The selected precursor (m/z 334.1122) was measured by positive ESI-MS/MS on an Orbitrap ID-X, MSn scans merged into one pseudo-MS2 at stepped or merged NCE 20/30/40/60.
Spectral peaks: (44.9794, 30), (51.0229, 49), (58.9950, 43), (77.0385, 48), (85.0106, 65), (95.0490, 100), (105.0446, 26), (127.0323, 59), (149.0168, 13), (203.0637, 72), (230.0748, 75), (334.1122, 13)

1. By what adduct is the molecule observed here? [M]+
2. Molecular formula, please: C18H16N5S+
3. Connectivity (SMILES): Cc1nc(-[n+]2nc(-c3ccccc3)nn2-c2ccccc2)sc1C
4. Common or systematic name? Thiazolyl Blue cation
